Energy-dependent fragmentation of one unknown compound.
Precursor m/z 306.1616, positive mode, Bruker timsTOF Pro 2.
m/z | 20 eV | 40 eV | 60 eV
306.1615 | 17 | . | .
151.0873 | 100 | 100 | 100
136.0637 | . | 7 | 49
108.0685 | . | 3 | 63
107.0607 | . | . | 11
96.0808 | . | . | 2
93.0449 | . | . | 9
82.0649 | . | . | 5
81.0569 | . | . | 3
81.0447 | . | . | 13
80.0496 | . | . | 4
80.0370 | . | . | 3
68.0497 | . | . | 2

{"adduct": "[M+H]+", "formula": "C16H20FN3O2", "smiles": "COc1cc(F)ccc1N(C)C(=O)c1cc(C(C)C)n(C)n1", "name": "N-(4-fluoro-2-methoxyphenyl)-N,1-dimethyl-5-(propan-2-yl)-1H-pyrazole-3-carboxamide"}
